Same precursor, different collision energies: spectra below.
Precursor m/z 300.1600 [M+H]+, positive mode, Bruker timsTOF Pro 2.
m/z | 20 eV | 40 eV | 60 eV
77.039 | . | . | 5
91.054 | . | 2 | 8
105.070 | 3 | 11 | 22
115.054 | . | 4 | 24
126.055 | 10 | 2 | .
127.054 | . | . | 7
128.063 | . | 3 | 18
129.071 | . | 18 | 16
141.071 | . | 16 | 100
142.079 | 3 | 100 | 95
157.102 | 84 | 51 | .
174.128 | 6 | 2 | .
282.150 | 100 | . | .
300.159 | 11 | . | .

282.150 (C18H20NO2+) rules the low-energy spectrum, and 141.071 (C11H9+) rules the high-energy one.
Q: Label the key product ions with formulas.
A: 282.150 C18H20NO2+, 157.102 C12H13+, 142.079 C11H10+, 141.071 C11H9+, 129.071 C10H9+, 128.063 C10H8+, 115.054 C9H7+, 105.070 C8H9+
Q: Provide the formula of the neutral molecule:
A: C18H21NO3
Q: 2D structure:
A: Cc1ccc(C23CC2CN(C(=O)C2CCC2C(=O)O)C3)cc1
